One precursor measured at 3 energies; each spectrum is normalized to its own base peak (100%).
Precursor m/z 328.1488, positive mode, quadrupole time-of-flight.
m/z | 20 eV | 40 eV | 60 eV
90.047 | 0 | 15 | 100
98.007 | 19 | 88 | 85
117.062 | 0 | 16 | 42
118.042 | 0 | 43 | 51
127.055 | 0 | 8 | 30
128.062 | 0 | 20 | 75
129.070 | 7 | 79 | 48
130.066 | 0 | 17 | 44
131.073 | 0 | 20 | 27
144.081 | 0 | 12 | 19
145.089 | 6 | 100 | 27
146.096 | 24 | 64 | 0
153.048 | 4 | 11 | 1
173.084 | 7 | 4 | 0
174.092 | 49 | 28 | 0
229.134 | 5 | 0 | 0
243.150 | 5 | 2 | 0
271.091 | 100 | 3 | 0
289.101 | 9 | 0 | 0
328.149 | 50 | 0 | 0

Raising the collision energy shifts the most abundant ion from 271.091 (C15H15N2OS+) to 90.047 (C7H6+).
ADDUCT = [M+H]+
FRAGMENTS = 271.091 C15H15N2OS+, 174.092 C11H12NO+, 153.048 C7H9N2S+, 146.096 C10H12N+, 145.089 C10H11N+, 144.081 C10H10N+, 131.073 C9H9N+, 130.066 C9H8N+
FORMULA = C18H21N3OS
SMILES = O=C(NC1CC1)c1ccc(CN(Cc2cncs2)C2CC2)cc1
